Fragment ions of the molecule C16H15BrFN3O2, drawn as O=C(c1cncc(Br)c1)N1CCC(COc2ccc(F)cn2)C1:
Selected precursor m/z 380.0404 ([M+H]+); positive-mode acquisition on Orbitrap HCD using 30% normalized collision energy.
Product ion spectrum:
|M/Z|Rel. Int.|ion|
|---:|---:|---:|
|82.0649|0.02|C5H8N+|
|114.0347|0.06|C5H5FNO+|
|179.0977|0.11|C10H12FN2+|
|183.9390|0.96|C6H3BrNO+|
|212.9656|0.11|C7H6BrN2O+|
|267.0125|1.00|C11H12BrN2O+|
|380.0395|0.13|C16H16BrFN3O2+|
